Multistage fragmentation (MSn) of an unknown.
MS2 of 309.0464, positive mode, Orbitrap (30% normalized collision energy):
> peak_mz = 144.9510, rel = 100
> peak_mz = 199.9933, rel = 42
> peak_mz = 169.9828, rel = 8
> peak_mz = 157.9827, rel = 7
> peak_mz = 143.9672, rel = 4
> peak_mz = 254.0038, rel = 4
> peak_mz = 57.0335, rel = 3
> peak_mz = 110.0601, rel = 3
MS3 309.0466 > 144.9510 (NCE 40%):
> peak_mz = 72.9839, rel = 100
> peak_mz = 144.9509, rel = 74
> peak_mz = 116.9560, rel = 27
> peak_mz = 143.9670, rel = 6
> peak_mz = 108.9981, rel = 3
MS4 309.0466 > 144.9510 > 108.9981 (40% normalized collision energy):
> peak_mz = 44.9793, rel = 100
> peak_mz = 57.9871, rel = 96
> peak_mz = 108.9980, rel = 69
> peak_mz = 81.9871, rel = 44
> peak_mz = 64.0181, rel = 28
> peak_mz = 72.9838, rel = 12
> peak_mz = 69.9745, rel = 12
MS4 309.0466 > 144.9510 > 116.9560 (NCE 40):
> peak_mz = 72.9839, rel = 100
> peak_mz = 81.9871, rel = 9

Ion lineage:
C14H14ClN2O2S+ -(C9H12N2O)-> C5H2ClOS+ -(CO)-> C4H2ClS+
{"adduct": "[M+H]+", "formula": "C14H13ClN2O2S", "smiles": "Cc1cc(OC2CN(C(=O)c3ccc(Cl)s3)C2)ccn1"}
